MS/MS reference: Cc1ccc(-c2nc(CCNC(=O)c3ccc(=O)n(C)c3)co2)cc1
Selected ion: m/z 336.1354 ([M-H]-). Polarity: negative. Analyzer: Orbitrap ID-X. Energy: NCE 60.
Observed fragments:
<pre>
41.9979 : 100%
92.0496 : 21%
107.0369 : 19%
108.0445 : 32%
131.0492 : 23%
</pre>
